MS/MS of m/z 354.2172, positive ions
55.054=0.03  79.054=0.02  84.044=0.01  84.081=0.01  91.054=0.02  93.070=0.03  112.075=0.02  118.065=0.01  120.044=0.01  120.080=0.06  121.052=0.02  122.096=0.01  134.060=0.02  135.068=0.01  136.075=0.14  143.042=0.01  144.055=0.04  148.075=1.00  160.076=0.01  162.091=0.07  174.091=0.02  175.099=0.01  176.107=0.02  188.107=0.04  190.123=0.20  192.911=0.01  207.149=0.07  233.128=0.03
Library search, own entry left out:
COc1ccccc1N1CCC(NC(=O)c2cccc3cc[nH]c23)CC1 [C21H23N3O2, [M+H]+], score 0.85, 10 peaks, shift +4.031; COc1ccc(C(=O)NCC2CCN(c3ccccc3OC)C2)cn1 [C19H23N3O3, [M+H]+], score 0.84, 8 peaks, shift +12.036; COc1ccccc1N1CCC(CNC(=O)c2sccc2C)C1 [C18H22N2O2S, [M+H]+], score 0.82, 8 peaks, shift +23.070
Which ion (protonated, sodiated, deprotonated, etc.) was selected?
[M+H]+
Write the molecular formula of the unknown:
C21H27N3O2
Assigned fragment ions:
190.123 C12H16NO+; 148.075 C9H10NO+; 136.075 C8H10NO+
What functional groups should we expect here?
amide; methoxy; aniline nitrogen; benzene ring; pyrrolidine
Translate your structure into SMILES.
COc1ccccc1N1CCC(CNC(=O)c2cc3c([nH]2)CCCC3)C1
Instrument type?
Orbitrap ID-X
Collision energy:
60% (normalized)
